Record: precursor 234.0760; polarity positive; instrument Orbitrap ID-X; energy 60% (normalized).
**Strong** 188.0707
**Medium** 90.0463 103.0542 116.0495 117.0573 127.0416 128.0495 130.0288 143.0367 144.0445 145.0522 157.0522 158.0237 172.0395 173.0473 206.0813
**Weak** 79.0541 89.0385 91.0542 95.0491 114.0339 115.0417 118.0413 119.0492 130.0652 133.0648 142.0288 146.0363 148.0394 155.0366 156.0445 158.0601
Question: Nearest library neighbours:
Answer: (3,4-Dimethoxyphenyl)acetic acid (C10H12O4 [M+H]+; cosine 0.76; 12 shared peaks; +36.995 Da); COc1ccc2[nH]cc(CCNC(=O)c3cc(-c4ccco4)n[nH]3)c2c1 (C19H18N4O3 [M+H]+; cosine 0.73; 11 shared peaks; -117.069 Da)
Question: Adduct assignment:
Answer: [M+H]+
Question: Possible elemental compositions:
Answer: C12H11NO4 (-0.4 ppm), C10H13F2NOS (+0.6 ppm), C7H12ClN5O2 (+3.3 ppm), C6H12N5O3P (+4.1 ppm); 5 CHNOPSFCl formulas within 5 ppm
Question: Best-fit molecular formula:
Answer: C12H11NO4
Question: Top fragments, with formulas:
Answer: 188.0707 C11H10NO2+; 173.0473 C10H7NO2+; 157.0522 C10H7NO+
Question: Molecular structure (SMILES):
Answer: COc1cc2ccc(C(=O)O)nc2cc1OC
